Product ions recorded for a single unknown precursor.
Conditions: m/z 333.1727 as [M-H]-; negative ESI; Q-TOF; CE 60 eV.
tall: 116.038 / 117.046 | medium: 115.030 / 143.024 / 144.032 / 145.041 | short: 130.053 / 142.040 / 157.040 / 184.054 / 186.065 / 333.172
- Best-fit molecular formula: C20H22N4O
- Molecular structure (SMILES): Cc1cccc(N2CCN(C(=O)c3c[nH]c4ncccc34)CC2)c1C
